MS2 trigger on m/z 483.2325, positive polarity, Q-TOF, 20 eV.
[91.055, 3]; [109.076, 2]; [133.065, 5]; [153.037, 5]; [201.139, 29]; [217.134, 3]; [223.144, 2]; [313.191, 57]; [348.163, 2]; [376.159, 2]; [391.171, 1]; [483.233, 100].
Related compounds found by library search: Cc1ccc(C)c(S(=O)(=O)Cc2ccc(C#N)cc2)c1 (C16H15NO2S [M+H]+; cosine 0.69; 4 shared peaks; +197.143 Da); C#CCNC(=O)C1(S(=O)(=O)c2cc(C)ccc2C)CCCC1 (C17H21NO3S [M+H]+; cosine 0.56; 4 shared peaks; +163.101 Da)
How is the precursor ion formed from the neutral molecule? [M+H]+
Which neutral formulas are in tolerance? C21H39ClF4O3S (+1.6 ppm), C27H34N2O4S (+2.7 ppm), C13H35FN8O8S (-6.3 ppm); 221 CHNOPSFCl formulas within 10 ppm
What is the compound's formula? C27H34N2O4S
Structure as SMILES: Cc1ccc(C)c(S(=O)(=O)C2(C(=O)N3CCC(C(=O)NCc4ccccc4)CC3)CCCC2)c1
